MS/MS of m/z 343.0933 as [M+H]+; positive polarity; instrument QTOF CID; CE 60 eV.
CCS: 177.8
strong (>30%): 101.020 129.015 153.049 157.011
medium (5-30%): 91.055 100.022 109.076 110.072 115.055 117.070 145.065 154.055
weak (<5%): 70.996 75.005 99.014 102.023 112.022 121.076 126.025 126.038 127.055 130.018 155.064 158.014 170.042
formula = C15H16F2N2O3S
smiles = CN(Cc1csc(C(C)OC)n1)C(=O)c1cc(F)c(O)c(F)c1
name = 3,5-difluoro-4-hydroxy-N-{[2-(1-methoxyethyl)-1,3-thiazol-4-yl]methyl}-N-methylbenzamide
